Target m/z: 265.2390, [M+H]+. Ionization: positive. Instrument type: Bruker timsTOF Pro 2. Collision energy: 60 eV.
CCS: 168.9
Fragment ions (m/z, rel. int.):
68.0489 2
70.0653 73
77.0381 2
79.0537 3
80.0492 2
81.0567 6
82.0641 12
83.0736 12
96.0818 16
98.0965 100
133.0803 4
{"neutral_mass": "264.2314", "fragments": "98.0965 C6H12N+; 96.0818 C6H10N+; 83.0736 C5H9N+; 82.0641 C5H8N+; 81.0567 C5H7N+; 79.0537 C6H7+; 70.0653 C4H8N+", "formula": "C15H28N4", "groups": "tertiary amine; aniline nitrogen; piperidine; pyrazole", "smiles": "CCc1c(NC2CCN(C)CC2)cnn1CC(C)C", "name": "N-[5-ethyl-1-(2-methylpropyl)-1H-pyrazol-4-yl]-1-methylpiperidin-4-amine"}
